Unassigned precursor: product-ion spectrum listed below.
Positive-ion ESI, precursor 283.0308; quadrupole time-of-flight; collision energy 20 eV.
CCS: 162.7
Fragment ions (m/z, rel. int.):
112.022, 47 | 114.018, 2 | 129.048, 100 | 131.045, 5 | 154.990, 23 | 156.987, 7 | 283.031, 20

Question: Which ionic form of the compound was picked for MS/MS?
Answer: [M+H]+
Question: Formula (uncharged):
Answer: C12H11ClN2O2S
Question: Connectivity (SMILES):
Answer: Cc1csc(CNC(=O)c2cc(Cl)ccc2O)n1
